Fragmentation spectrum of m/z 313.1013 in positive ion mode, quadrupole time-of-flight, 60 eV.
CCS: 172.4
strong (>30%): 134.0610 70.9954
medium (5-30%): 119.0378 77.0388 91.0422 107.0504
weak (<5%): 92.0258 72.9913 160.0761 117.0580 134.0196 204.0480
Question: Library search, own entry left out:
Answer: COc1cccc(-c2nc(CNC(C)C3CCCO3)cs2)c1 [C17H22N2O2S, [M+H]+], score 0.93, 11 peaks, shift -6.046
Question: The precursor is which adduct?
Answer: [M+H]+
Question: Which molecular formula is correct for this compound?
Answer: C17H16N2O2S
Question: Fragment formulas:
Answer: 107.0504 C7H7O+; 92.0258 C6H4O+; 91.0422 C6H5N+; 77.0388 C6H5+
Question: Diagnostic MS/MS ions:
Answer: 77.0388 = phenyl
Question: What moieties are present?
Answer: methoxy, benzene ring, pyridine, thiazole
Question: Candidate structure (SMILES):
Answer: COc1cccc(-c2nc(COc3ccc(C)cn3)cs2)c1
